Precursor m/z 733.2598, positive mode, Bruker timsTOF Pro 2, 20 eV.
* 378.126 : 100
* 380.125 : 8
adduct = [2M+Na]+
neutral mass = 355.1354
formula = C19H21N3O2S
